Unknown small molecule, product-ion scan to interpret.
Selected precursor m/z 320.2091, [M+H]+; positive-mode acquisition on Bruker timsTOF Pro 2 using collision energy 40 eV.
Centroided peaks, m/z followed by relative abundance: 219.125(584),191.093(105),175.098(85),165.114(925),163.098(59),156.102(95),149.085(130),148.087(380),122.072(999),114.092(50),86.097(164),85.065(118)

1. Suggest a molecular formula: C16H25N5O2
2. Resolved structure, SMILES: O=C(CCNC(=O)C(C)CC)N1CCN(c2ncccn2)CC1
